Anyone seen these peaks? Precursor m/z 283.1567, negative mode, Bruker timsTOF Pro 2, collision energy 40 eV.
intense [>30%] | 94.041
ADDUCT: [M-H]-
FORMULA: C16H20N4O
SMILES: CC(C)CC(NC(=O)Nc1cccnn1)c1ccccc1
